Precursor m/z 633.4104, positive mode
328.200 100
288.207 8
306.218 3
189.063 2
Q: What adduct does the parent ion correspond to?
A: [2M+Na]+
Q: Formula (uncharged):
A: C17H27N3O2
Q: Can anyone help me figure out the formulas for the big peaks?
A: 328.200 C17H27N3NaO2+; 288.207 C17H26N3O+
Q: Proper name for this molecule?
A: [2-(2-methylpropyl)-1-(3,5,6-trimethylpyrazine-2-carbonyl)pyrrolidin-2-yl]methanol
Q: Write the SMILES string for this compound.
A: n1c(C)c(C)nc(C(=O)N2CCCC2(CO)CC(C)C)c1C
Q: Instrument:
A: Bruker timsTOF Pro 2
Q: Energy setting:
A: 60 eV
Q: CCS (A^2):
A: 253.4
